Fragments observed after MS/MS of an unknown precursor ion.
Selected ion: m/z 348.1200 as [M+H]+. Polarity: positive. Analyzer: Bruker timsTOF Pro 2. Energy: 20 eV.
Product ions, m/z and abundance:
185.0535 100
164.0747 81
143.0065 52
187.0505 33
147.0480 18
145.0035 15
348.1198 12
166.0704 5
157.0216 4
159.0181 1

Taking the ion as [M+H]+, the neutral mass is 348.1200 - 1.0073 = 347.1127 Da.
Mass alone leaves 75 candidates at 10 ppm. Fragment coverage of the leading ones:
C14H17ClF3N5 +0.8 ppm, 100%
C16H23ClFNO2S +1.5 ppm, 100%
C12H13F4N7O +2.7 ppm, 100%
C12H16F3N7S -3.7 ppm, 100%
C14H14FN7O3 -4.3 ppm, 100%
While C16H23ClFNO2S and C14H17ClF3N5 explain an equal share of the peaks, the assignment goes to C16H23ClFNO2S (+1.5 ppm, RDBE 5).
Candidate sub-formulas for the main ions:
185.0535 C10H11ClF+, loss of C6H13NO2S
164.0747 C6H14NO2S+, loss of C10H10ClF
157.0216 C8H7ClF+, loss of C8H17NO2S
147.0480 C6H11O2S+, loss of C10H13ClFN
143.0065 C7H5ClF+, loss of C9H19NO2S
Interpreted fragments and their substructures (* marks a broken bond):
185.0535 *C(c1ccc(Cl)cc1F)C(C)C
164.0747 *NCC1CCS(=O)(=O)CC1
147.0480 *CC1CCS(=O)(=O)CC1
143.0065 *C(*)c1ccc(Cl)cc1F
Everything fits CC(C)C(NCC1CCS(=O)(=O)CC1)c1ccc(Cl)cc1F, a C16H23ClFNO2S molecule.
